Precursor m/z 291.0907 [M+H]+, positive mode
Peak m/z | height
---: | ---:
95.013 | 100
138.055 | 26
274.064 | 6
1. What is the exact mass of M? 290.0822
2. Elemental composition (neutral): C15H15ClN2O2
3. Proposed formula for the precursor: C15H16ClN2O2+
4. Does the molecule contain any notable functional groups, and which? amide; secondary amine; benzene ring; piperazine; furan; aryl chloride
5. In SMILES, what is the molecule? O=C(c1ccoc1)N1CCNC(c2cccc(Cl)c2)C1
6. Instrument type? Bruker timsTOF Pro 2
7. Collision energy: 40 eV
8. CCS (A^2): 171.1
